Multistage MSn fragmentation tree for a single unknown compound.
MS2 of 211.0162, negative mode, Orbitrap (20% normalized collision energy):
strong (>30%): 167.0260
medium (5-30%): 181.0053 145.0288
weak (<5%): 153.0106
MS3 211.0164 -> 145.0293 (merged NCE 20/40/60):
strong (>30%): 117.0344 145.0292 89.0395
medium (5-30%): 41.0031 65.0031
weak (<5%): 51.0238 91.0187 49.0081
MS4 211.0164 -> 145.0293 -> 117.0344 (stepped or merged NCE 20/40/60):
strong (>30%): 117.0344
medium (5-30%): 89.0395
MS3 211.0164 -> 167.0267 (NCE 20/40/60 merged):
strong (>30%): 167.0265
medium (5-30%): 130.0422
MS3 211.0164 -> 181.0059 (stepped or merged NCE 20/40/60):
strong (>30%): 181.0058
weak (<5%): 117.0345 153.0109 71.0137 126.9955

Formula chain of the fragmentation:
C10H8ClO3- -(CH3ClO)-> C9H5O2- -(CO)-> C8H5O-
C10H8ClO3- -(CO2)-> C9H8ClO-
C10H8ClO3- -(CH2O)-> C9H6ClO2-
Adduct: [M-H]-. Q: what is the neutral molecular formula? C10H9ClO3. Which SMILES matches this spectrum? O=C(O)C1CCOc2c(Cl)cccc21.
